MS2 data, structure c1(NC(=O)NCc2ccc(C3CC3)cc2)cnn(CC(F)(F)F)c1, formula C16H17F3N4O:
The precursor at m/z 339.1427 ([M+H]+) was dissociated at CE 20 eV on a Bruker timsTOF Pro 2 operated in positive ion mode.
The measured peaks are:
strong (>30%): 131.086 192.038
medium (5-30%): 221.065 339.143
Collision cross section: 180.8
